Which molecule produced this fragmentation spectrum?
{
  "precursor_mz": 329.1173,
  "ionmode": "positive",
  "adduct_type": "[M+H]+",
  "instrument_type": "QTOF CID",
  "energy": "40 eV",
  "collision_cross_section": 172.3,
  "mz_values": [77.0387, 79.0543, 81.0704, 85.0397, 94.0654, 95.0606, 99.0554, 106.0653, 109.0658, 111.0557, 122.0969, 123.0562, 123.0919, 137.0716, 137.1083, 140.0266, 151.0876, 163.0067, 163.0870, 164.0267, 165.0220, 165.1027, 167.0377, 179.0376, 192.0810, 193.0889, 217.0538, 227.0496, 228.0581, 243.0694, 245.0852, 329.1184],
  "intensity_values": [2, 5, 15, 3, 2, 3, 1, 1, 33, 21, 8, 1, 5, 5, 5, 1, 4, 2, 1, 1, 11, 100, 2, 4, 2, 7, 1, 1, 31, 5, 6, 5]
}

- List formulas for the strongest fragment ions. 228.0581 C14H11ClN+, 165.1027 C9H13N2O+, 165.0220 C8H6ClN2+, 111.0557 C5H7N2O+, 81.0704 C6H9+
- For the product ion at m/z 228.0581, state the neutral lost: C3H7N3O
- Suggest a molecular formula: C17H17ClN4O
- SMILES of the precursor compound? Cc1nnc(C23CCCC2CN(c2cccc(Cl)c2C#N)C3)o1
